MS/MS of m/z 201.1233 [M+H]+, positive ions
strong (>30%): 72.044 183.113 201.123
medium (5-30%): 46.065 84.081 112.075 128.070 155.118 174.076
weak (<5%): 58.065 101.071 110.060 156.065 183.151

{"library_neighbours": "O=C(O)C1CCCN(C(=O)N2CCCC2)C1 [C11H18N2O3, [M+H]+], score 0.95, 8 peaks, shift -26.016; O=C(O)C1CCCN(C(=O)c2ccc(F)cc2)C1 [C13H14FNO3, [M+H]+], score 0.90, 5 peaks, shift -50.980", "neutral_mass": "200.1161", "candidate_formulas": "C9H16N2O3 (-0.3 ppm)", "formula": "C9H16N2O3", "fragments": "183.113 C9H15N2O2+, 112.075 C6H10NO+, 72.044 C3H6NO+", "smiles": "CN(C)C(=O)N1CCCC(C(=O)O)C1", "instrument": "Orbitrap ID-X", "collision_energy": "NCE 20%"}
